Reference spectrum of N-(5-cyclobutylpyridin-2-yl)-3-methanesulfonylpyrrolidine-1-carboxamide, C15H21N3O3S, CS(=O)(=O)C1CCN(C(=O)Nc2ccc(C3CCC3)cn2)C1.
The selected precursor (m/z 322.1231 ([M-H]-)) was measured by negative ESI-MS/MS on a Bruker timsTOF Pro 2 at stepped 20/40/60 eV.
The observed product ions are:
moz = [63.963, 78.987, 119.061, 147.093, 174.023, 322.124];
ab = [115, 999, 276, 221, 168, 297];
annotation = ["O2S-", "CH3O2S-", "C7H7N2-", "C9H11N2-", "C6H8NO3S-", "C15H20N3O3S-"]
